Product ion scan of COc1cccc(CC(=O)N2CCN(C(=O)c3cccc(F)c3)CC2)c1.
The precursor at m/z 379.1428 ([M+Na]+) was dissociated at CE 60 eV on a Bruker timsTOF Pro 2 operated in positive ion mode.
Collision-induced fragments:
> Masse 109.0754, Int. 100 [C6H9N2+]
> Masse 136.0874, Int. 42
> Masse 160.0945, Int. 76
> Masse 162.0903, Int. 60 [C10H12NO+]
> Masse 162.1042, Int. 61
> Masse 175.0986, Int. 50 [C11H13NO+]
> Masse 189.1153, Int. 35 [C12H15NO+]
